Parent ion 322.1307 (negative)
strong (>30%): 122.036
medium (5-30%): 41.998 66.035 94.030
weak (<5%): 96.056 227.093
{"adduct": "[M-H]-", "candidate_formulas": "C9H18F5N5O2 (-0.3 ppm), C17H17N5O2 (-0.8 ppm), C10H22F4N3O2P (-1.9 ppm), C14H26FNO2S2 (-2.9 ppm), C14H23F2NO3S (+4.0 ppm); 17 CHNOPSFCl formulas within 5 ppm", "formula": "C17H17N5O2", "diagnostic_ions": "41.998 = cyanate", "smiles": "Cc1cn[nH]c1NC(=O)Nc1ccc(Cn2ccccc2=O)cc1", "instrument": "Orbitrap ID-X, MSn scans merged into one pseudo-MS2", "collision_energy": "merged NCE 15/20/40/60"}
